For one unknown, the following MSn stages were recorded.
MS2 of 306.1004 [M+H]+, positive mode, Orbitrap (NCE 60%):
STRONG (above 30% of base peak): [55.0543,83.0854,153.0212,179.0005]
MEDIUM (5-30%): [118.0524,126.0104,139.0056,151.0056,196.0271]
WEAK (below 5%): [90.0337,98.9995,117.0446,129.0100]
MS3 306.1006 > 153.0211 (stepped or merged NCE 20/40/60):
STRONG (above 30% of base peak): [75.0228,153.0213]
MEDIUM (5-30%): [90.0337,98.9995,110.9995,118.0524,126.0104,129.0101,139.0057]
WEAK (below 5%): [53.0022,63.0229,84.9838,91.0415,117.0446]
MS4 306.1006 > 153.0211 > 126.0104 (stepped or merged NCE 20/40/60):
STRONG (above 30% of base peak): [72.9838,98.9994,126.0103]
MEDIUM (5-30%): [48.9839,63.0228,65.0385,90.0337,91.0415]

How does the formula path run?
C15H17ClN3O2+ -(C8H11NO2)-> C7H6ClN2+ -(CHN)-> C6H5ClN+
Formula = C15H16ClN3O2
Smiles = O=C(Nc1nnc(-c2ccccc2Cl)o1)C1CCCCC1
